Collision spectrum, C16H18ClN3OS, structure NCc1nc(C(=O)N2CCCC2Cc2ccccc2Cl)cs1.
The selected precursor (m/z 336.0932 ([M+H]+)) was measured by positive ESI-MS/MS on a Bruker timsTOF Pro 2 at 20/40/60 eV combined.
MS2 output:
peak 96.999 / 9 C4H3NS+, peak 111.986 / 33 C4H2NOS+, peak 124.994 / 22, peak 125.016 / 14 C7H6Cl+,
peak 126.004 / 7, peak 141.012 / 32 C5H5N2OS+, peak 141.071 / 4 C11H9+, peak 142.078 / 5 C11H10+,
peak 170.039 / 7 C6H8N3OS+, peak 194.055 / 25, peak 214.033 / 9, peak 235.993 / 4,
peak 250.010 / 26, peak 265.020 / 6 C12H10ClN2OS+, peak 290.041 / 7 C15H13ClNOS+, peak 302.041 / 12 C16H13ClNOS+,
peak 319.067 / 39 C16H16ClN2OS+, peak 336.093 / 100 C16H19ClN3OS+
